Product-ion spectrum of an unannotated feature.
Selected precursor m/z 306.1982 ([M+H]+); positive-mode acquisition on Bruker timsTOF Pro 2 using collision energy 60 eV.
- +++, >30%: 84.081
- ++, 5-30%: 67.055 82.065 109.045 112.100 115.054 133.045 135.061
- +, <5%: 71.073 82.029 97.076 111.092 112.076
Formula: C17H24FN3O
Rdbe: 7
Groups: tertiary amine, urea, benzene ring, piperidine, aryl fluoride
Smiles: C1CCN(C(=O)NC2CC2c2ccc(F)cc2)CC1N(C)C
Name: 3-(dimethylamino)-N-[2-(4-fluorophenyl)cyclopropyl]piperidine-1-carboxamide
